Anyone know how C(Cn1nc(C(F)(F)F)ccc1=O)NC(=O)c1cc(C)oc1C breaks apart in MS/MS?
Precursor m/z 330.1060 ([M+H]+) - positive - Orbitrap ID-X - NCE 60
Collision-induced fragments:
Intense: 123.0438 [C7H7O2+]
Moderate: 81.0332 [C5H5O+], 53.0384 [C4H5+], 43.0177 [C2H3O+]
Faint: 95.0489 [C6H7O+]
